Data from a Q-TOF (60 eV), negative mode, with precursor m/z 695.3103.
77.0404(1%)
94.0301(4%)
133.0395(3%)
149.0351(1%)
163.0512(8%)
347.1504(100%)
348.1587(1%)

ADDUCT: [2M-H]-
FORMULA: C20H20N4O2
SMILES: C(CNC(=O)c1ccc(O)nc1)N(Cc1ccccc1)c1ccccn1
